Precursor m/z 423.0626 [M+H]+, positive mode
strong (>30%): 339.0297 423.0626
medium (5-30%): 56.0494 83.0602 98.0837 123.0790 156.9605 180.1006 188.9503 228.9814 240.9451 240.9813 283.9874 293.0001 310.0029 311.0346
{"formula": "C18H16Cl2N4O4", "fragments": "339.0297 C15H13Cl2N2O3+, 98.0837 C5H10N2+, 56.0494 C3H6N+", "groups": "amide; tertiary amine; benzene ring; piperazine; aryl chloride", "smiles": "Cc1nonc1CN1CCN(C(=O)c2cc(=O)c3cc(Cl)cc(Cl)c3o2)CC1", "instrument": "Orbitrap ID-X, MSn scans merged into one pseudo-MS2", "collision_energy": "NCE 20/30/40/60 merged"}
